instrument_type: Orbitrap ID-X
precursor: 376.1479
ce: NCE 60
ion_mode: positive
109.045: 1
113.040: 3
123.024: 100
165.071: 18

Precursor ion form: [M+H]+
Composition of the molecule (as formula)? C21H23ClFNO2
Fragment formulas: 165.071 C10H10FO+, 123.024 C7H4FO+
What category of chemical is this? Organic oxygen compounds > Organooxygen compounds > Carbonyl compounds
Canonical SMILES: O=C(CCCN1CCC(O)(c2ccc(Cl)cc2)CC1)c1ccc(F)cc1
Putative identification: haloperidol
